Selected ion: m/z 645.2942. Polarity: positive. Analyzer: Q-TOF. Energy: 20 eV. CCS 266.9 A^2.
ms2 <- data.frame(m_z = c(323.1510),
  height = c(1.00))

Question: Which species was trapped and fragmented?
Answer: [2M+H]+
Question: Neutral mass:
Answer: 322.1430
Question: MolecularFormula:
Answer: C18H18N4O2
Question: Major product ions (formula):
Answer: 323.1510 C18H19N4O2+
